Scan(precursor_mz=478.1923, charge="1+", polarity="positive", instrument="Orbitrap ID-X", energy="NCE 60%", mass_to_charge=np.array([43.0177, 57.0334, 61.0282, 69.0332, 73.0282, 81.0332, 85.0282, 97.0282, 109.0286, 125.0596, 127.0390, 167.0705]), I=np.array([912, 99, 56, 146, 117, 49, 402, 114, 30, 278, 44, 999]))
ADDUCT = [M+NH4]+
FORMULA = C20H28O12
PRECURSOR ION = C20H32NO12+
FRAGMENTS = 167.0705 C9H11O3+, 85.0282 C4H5O2+, 43.0177 C2H3O+
CLASS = Organooxygen compounds / Carbohydrates and carbohydrate conjugates
NAME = Neolloydosin
SMILES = COc1cc(C(C)=O)ccc1OC1OC(COC2OCC(O)C(O)C2O)C(O)C(O)C1O
